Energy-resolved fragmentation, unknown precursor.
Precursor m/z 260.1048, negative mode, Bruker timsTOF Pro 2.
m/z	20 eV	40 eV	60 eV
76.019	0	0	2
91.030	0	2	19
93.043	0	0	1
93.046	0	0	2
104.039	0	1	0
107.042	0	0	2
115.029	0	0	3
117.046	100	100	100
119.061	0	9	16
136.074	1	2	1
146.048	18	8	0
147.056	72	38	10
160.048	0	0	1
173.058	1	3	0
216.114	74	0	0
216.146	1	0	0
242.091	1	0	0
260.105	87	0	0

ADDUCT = [M-H]-
FRAGMENTS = 216.114 C12H14N3O-, 147.056 C8H7N2O-, 146.048 C8H6N2O-, 119.061 C7H7N2-, 117.046 C7H5N2-
FORMULA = C13H15N3O3
SMILES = c1cn2cc(C(=O)NC(C(=O)O)C(C)C)ccc2n1
NAME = (2S)-2-({imidazo[1,2-a]pyridin-6-yl}formamido)-3-methylbutanoic acid
